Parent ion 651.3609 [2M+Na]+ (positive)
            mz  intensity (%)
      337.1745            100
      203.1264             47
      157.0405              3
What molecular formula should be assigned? C16H22N6O
Can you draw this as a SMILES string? CCN1CCN(C(=O)Nc2cnccc2C)CC1c1ncc[nH]1
Instrument: Bruker timsTOF Pro 2
CE: 40 eV
Collision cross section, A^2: 239.9
